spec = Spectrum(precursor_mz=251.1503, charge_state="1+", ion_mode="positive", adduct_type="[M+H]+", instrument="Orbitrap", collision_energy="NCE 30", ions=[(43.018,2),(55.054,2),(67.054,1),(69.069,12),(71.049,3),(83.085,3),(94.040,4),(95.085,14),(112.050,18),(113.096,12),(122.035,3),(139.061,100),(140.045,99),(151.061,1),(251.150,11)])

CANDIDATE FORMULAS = C12H18N4O2 (+0.2 ppm), C12H26OS2 (+2.1 ppm), C7H19ClN8 (+3.6 ppm), C9H19FN4O3 (-4.4 ppm)
FORMULA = C12H18N4O2
GROUPS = amide
SMILES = CCC1(NC(=O)c2nccnc2N)CCOCC1
